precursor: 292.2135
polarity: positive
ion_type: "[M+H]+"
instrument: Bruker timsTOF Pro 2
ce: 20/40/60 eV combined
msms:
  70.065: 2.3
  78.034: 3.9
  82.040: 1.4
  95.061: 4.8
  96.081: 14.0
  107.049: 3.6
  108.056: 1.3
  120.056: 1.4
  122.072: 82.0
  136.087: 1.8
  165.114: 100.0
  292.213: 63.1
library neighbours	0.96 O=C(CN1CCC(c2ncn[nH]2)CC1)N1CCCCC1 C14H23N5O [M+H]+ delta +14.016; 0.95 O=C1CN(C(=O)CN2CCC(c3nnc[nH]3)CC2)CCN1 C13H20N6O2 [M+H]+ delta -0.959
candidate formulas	C15H25N5O (+1.1 ppm), C15H33NS2 (+2.7 ppm), C12H26FN5O2 (-2.8 ppm), C13H30N3O2P (-4.6 ppm), C14H30ClN3O (-5.2 ppm); 6 CHNOPSFCl formulas within 10 ppm
formula	C15H25N5O
precursor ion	C15H26N5O+
fragments	165.114 C8H13N4+; 122.072 C6H8N3+; 96.081 C6H10N+; 95.061 C5H7N2+; 78.034 C5H4N+
smiles	C1CCC(C)N(C(=O)CN2CCC(c3nnc[nH]3)CC2)C1
